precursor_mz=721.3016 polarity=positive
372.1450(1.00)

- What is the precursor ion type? [2M+Na]+
- Monoisotopic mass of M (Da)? 349.1557
- Formula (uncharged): C18H24ClN3O2
- Instrument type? Bruker timsTOF Pro 2
- Energy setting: 20 eV
- CCS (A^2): 258.9
